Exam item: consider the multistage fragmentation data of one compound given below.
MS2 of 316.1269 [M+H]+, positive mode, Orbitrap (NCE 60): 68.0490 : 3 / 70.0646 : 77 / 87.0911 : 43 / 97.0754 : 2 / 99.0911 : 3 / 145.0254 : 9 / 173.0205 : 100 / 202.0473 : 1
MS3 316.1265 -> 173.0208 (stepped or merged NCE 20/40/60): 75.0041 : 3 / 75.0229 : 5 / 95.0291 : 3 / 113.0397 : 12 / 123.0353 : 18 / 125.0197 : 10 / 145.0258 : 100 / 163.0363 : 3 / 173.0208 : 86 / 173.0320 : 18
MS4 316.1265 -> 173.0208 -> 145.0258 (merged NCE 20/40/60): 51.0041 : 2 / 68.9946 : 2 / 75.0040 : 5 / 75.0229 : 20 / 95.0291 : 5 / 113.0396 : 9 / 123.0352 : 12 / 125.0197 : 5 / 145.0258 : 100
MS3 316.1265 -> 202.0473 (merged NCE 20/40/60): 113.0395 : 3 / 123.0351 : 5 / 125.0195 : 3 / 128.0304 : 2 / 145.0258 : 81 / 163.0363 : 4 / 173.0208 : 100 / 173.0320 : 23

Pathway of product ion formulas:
C14H17F3N3O2+ -(C6H13N3O)-> C8H4F3O+ -(CO)-> C7H4F3+
C14H17F3N3O2+ -(C5H10N2O)-> C9H7F3NO+
{"formula": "C14H16F3N3O2", "smiles": "NC1CCN(C(=O)CNC(=O)c2cccc(C(F)(F)F)c2)C1"}
